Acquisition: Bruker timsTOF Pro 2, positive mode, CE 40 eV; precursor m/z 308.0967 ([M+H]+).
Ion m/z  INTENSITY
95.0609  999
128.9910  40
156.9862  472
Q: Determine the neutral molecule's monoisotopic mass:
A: 307.0888
Q: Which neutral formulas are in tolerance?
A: C15H15ClFN3O (+2.1 ppm), C13H20ClFNO2P (-3.2 ppm), C8H17F3N3O4P (-4.7 ppm), C12H13N5O5 (-7.3 ppm), C11H21Cl2F2NO2 (-7.5 ppm); 47 CHNOPSFCl formulas within 10 ppm
Q: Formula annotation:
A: C15H15ClFN3O
Q: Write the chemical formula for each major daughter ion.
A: 156.9862 C7H3ClFO+, 128.9910 C6H3ClF+, 95.0609 C5H7N2+
Q: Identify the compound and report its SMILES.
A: Cn1ccnc1CN(C(=O)c1ccc(Cl)cc1F)C1CC1
